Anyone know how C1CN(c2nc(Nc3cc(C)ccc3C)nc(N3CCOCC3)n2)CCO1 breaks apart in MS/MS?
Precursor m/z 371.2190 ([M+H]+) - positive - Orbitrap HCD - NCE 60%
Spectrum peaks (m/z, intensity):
large (above 30% of base peak): 130.065; 113.071; 327.193 [C17H23N6O+]; 371.218 [C19H27N6O2+]; 215.129; 147.092; 138.066; 69.045; 259.155; 172.087; 198.102 | medium (5-30%): 88.076 [C4H10NO+]; 86.060 [C4H8NO+]; 44.049 [C2H6N+]; 284.150 [C15H18N5O+]; 181.108; 173.107; 94.040; 70.065 [C4H8N+]; 283.167 [C15H19N6+]
